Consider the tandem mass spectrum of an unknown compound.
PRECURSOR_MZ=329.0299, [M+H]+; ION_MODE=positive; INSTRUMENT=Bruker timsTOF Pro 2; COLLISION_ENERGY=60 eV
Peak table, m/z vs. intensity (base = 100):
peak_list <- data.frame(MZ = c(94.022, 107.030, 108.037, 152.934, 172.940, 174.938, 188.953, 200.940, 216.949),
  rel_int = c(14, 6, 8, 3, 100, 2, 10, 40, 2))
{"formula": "C13H14BrFN2O2", "smiles": "CC1(CNC(=O)c2cc(F)cc(Br)c2)CCC(=O)N1", "name": "3-bromo-5-fluoro-N-[(2-methyl-5-oxopyrrolidin-2-yl)methyl]benzamide"}
